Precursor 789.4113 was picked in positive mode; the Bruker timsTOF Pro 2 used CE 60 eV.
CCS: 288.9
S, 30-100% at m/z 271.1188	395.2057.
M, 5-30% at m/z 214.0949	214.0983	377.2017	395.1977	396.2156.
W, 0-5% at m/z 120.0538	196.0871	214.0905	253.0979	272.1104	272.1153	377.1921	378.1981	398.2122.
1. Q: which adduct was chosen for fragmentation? [2M+H]+
2. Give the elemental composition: C22H26N4O3
3. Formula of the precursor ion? C44H53N8O6+
4. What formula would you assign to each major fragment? 271.1188 C14H15N4O2+, 214.0983 C12H12N3O+, 196.0871 C12H10N3+, 120.0538 C6H6N3+
5. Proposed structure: O=C(CCC1CCCC1)NCC(=O)Nc1ccc(NC(=O)c2ccccc2)nc1
